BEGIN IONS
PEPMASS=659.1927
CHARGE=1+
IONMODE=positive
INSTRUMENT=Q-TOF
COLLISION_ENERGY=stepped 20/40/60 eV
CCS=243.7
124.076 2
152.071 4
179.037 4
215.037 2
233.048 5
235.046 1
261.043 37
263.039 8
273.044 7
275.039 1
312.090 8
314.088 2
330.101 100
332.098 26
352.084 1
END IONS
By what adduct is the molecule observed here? [2M+H]+
What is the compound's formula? C17H16ClN3O2
Elemental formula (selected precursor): C34H33Cl2N6O4+
Formula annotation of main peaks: 330.101 C17H17ClN3O2+, 312.090 C17H15ClN3O+, 261.043 C13H10ClN2O2+, 233.048 C12H10ClN2O+, 152.071 C8H10NO2+
Structural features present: amide; lactam; benzene ring; pyridine; aryl chloride
Structure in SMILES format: O=C(Nc1ccc(Cl)c2cccnc12)C1CC(=O)N(C2CC2)C1
Structure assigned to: N-(5-chloroquinolin-8-yl)-1-cyclopropyl-5-oxopyrrolidine-3-carboxamide
